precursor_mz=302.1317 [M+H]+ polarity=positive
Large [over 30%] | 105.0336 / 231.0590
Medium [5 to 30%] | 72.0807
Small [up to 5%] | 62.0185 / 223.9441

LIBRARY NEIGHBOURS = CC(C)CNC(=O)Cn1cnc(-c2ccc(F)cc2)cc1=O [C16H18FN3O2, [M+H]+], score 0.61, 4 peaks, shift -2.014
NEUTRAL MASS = 301.1249
FORMULA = C16H19N3OS
DIAGNOSTIC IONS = 105.0336 = benzoyl
GROUPS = amide, tertiary amine, benzene ring, pyrrolidine, thiazole
SMILES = Cc1nc(NC(=O)c2ccccc2)sc1CN1CCCC1
INSTRUMENT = Orbitrap ID-X
COLLISION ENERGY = 20% (normalized)
